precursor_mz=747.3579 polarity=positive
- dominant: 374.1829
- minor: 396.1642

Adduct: [2M+H]+
Neutral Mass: 373.1750
Formula: C18H23N5O4
Fragments: 374.1829 C18H24N5O4+
Instrument: Bruker timsTOF Pro 2
Collision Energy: 20 eV
Ccs: 269.7
